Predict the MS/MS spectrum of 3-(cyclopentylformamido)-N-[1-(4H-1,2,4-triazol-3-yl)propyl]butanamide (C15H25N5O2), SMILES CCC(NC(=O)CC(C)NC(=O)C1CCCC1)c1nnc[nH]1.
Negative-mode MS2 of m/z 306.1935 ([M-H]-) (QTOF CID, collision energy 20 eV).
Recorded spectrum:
peak,m/z (Th),intensity,annotation
1,108.0581,8,C5H6N3-
2,112.0770,11,C6H10NO-
3,125.0833,18,C5H9N4-
4,167.0940,2,C7H11N4O-
5,193.1096,69,C9H13N4O-
6,197.1301,12,C10H17N2O2-
7,306.1945,100,C15H24N5O2-
